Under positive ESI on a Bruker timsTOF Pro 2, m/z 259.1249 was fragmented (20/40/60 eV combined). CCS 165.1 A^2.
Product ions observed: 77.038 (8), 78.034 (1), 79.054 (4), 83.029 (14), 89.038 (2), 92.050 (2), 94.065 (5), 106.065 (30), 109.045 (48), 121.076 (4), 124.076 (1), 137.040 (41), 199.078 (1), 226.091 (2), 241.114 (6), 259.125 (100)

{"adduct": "[M+H]+", "formula": "C15H15FN2O", "name": "3-fluoro-4-methyl-N-[(6-methylpyridin-3-yl)methyl]benzamide", "smiles": "c1(C)ccc(C(=O)NCc2ccc(C)nc2)cc1F"}
